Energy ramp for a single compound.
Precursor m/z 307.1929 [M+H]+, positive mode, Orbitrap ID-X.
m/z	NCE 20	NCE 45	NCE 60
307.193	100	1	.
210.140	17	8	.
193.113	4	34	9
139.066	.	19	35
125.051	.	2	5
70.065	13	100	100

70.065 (C4H8N+) becomes the base peak at high energy, while 307.193 (C16H24FN4O+) holds that role at low energy.
Question: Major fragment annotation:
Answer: 210.140 C11H17FN3+, 193.113 C11H14FN2+, 139.066 C7H8FN2+, 70.065 C4H8N+
Question: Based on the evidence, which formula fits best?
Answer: C16H23FN4O
Question: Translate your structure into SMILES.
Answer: O=C(NCC1CCCN(c2ccc(F)cn2)C1)C1CCCN1
